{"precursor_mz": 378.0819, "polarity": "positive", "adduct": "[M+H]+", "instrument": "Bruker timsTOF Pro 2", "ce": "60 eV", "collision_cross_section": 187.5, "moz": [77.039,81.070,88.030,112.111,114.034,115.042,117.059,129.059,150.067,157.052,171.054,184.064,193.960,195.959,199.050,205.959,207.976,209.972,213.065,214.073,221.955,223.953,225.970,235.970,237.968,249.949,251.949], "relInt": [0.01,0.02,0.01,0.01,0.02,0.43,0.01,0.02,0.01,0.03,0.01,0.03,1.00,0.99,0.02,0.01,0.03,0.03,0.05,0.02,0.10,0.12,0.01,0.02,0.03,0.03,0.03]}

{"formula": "C17H20BrN3O2", "smiles": "CC(N)C1CCCN(C(=O)c2cc(=O)[nH]c3c(Br)cccc23)C1", "name": "4-[3-(1-aminoethyl)piperidine-1-carbonyl]-8-bromo-1,2-dihydroquinolin-2-one"}
